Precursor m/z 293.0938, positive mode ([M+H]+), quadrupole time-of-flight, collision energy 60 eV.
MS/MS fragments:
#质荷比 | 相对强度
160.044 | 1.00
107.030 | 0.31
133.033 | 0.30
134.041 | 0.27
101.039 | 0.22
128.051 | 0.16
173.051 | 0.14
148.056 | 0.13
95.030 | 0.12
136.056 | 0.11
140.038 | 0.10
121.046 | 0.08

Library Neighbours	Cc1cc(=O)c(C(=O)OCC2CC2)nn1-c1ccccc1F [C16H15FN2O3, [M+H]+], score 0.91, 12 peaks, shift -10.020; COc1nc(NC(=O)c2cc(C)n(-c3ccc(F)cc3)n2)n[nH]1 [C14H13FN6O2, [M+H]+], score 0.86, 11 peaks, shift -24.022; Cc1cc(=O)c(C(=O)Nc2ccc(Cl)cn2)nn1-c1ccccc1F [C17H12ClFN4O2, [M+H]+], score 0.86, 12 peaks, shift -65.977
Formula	C14H13FN2O4
Precursor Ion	C14H14FN2O4+
Groups	ester; alcohol; benzene ring; aryl fluoride
Smiles	Cc1cc(=O)c(C(=O)OCCO)nn1-c1ccccc1F
